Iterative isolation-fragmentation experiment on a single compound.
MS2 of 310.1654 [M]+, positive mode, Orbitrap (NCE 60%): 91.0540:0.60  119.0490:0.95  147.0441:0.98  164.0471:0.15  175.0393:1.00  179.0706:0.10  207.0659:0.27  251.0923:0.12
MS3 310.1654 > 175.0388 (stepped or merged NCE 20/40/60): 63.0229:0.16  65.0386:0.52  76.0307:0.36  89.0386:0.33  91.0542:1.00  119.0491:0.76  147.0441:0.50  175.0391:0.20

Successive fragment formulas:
C16H24NO5+ -(C6H17NO2)-> C10H7O3+
- Deduce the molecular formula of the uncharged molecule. C16H24NO5+
- Predicted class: Hydroxycinnamic acids and derivatives
- Inferred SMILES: COc1cc(C=CC(=O)OCC[N+](C)(C)C)cc(OC)c1O
- What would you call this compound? sinapine iodide
- The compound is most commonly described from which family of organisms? Brassicaceae
